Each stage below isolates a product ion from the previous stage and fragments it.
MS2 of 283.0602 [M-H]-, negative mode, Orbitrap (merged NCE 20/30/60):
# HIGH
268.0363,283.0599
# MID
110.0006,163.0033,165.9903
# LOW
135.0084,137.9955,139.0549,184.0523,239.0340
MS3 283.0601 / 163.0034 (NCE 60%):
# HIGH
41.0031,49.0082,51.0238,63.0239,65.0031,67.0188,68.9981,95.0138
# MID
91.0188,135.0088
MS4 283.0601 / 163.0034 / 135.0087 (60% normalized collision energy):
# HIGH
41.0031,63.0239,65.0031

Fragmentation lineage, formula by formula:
C16H11O5-, minus C8H8O gives C8H3O4-, minus CO gives C7H3O3-
1. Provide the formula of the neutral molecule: C16H12O5
2. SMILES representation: c1cccc(-c2cc(=O)c3c(O)cc(O)c(OC)c3o2)c1
3. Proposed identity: Wogonin
4. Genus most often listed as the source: Scutellaria
